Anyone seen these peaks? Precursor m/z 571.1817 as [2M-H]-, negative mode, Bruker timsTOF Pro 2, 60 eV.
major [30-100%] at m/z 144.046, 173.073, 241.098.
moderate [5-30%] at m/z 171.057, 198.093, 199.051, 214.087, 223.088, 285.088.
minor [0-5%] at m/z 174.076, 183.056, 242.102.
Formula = C15H14N2O4
Fragments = 285.088 C15H13N2O4-, 241.098 C14H13N2O2-, 223.088 C14H11N2O-, 214.087 C13H12NO2-, 199.051 C11H7N2O2-, 173.073 C10H9N2O-, 171.057 C10H7N2O-, 144.046 C9H6NO-
Groups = carboxylic acid; amide; benzene ring; pyridine
Smiles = O=C(O)C1CC1C(=O)NCc1cc(=O)[nH]c2ccccc12
